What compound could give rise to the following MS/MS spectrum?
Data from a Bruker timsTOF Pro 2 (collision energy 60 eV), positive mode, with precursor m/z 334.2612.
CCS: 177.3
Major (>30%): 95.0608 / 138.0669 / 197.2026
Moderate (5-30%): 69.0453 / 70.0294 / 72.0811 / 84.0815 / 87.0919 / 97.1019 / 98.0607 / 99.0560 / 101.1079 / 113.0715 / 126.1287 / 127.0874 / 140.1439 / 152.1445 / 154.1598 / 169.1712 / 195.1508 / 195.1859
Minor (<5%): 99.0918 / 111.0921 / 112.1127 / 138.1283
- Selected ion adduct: [M+H]+
- Molecule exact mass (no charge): 333.2529
- Deduce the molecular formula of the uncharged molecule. C18H31N5O
- Functional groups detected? tertiary amine; urea; pyrazole
- Common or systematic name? 4-(cyclohexylmethyl)-N-[2-(1H-pyrazol-1-yl)ethyl]-1,4-diazepane-1-carboxamide
- Structure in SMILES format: N1(C(=O)NCCn2cccn2)CCCN(CC2CCCCC2)CC1
